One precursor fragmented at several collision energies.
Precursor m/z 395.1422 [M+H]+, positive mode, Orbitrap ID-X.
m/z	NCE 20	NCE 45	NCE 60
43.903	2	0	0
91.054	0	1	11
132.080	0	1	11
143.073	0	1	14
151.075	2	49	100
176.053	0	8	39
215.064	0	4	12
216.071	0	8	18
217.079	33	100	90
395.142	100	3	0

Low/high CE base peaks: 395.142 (C22H23N2O3S+) / 151.075 (C9H11O2+).
FRAGMENTS: 217.079 C12H13N2S+, 216.071 C12H12N2S+, 215.064 C12H11N2S+, 176.053 C10H10NS+, 151.075 C9H11O2+, 143.073 C10H9N+, 132.080 C9H10N+, 91.054 C7H7+
FORMULA: C22H22N2O3S
NAME: 2-(3,5-DIMETHOXYPHENYL)-1-[5-(2-METHYL-1,3-THIAZOL-4-YL)-2,3-DIHYDRO-1H-INDOL-1-YL]ETHAN-1-ONE
SMILES: COc1cc(CC(=O)N2CCc3cc(-c4csc(C)n4)ccc32)cc(OC)c1
